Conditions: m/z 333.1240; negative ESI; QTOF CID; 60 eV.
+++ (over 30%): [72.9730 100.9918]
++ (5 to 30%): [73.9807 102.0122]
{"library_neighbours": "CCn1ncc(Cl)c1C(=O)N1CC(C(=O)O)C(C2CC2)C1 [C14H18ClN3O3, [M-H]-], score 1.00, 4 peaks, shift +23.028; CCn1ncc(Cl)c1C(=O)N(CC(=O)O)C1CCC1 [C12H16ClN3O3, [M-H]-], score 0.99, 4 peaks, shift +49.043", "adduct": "[M-H]-", "candidate_formulas": "C15H19ClN6O (+1.2 ppm), C8H21F2N6O4P (-5.1 ppm), C12H23ClN6OS (-8.9 ppm); 65 CHNOPSFCl formulas within 10 ppm", "formula": "C15H19ClN6O", "smiles": "CCn1ncc(Cl)c1C(=O)NC1CCCN(c2cccnn2)C1"}
